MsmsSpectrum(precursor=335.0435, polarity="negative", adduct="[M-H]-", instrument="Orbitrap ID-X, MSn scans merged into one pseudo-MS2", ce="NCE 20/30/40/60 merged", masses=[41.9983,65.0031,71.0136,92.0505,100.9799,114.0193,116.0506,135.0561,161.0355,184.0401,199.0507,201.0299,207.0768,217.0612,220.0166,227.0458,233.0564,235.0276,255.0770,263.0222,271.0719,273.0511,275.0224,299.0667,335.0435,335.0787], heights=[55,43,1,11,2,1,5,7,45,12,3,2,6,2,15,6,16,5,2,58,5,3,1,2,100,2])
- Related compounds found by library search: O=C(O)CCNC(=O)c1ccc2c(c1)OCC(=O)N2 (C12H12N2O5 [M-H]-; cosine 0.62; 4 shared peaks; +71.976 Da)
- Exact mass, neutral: 336.0513
- Identify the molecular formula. C15H13ClN2O5
- Main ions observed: 263.0222 C12H8ClN2O3-; 233.0564 C11H9N2O4-; 220.0166 C11H7ClNO2-; 184.0401 C11H6NO2-; 161.0355 C8H5N2O2-; 92.0505 C6H6N-; 65.0031 C4HO-; 41.9983 CNO-
- Suggested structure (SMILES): O=C(O)CCNC(=O)c1ccc(NC(=O)c2ccc(Cl)o2)cc1
